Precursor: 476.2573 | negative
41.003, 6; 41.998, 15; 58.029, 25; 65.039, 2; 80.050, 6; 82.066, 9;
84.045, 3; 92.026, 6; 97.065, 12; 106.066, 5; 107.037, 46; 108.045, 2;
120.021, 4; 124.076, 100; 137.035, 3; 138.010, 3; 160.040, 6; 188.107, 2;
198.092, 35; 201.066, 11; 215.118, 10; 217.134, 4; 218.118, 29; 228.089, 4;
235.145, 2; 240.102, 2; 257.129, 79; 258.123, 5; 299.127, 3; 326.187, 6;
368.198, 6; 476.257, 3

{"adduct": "[M-H]-", "formula": "C28H35N3O4", "name": "1-ACETYL-N-BENZYL-4-(N-CYCLOPENTYL4-METHOXYBENZAMIDO)PIPERIDINE-4-CARBOXAMIDE", "smiles": "COc1ccc(C(=O)N(C2CCCC2)C2(C(=O)NCc3ccccc3)CCN(C(C)=O)CC2)cc1", "instrument": "Orbitrap ID-X, MSn scans merged into one pseudo-MS2", "collision_energy": "merged NCE 20/30/40/60"}
